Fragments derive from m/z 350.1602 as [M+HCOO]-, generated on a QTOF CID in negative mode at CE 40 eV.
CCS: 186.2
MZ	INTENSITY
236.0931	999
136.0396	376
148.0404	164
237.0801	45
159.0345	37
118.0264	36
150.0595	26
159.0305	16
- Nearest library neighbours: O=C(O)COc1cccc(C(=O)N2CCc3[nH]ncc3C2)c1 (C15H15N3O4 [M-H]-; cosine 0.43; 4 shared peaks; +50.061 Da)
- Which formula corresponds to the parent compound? C17H23NO4
- What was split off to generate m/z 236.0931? C6H10O2
- Annotated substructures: amide, alcohol, benzene ring, prenyl
- What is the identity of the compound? N-[(3-hydroxyoxolan-3-yl)methyl]-3-[(3-methylbut-2-en-1-yl)oxy]benzamide
- Please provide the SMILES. c1ccc(C(=O)NCC2(O)CCOC2)cc1OCC=C(C)C
